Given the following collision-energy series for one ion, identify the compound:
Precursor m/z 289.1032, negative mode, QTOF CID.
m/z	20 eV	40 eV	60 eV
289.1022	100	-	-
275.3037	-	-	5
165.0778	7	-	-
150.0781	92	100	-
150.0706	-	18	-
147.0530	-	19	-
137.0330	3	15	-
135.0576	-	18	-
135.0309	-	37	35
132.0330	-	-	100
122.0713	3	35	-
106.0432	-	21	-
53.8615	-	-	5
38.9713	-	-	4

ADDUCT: [M-H]-
FRAGMENTS: 150.0781 C6H8N5-
FORMULA: C10H13F3N6O
SMILES: CC1=C(C(=O)NCCC(F)(F)F)Cn2nnnc2N1C
